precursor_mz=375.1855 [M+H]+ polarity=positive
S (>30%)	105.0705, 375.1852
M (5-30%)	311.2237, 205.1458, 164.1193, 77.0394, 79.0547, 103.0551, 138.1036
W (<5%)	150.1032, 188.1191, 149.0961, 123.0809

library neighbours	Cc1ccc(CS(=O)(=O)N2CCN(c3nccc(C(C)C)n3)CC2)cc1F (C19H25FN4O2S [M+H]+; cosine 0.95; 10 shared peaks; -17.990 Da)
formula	C19H26N4O2S
rdbe	9
smiles	Cc1cccc(CS(=O)(=O)N2CCN(c3nccc(C(C)C)n3)CC2)c1
name	2-{4-[(3-methylphenyl)methanesulfonyl]piperazin-1-yl}-4-(propan-2-yl)pyrimidine
instrument	Bruker timsTOF Pro 2
collision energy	20/40/60 eV combined
ccs	187.2
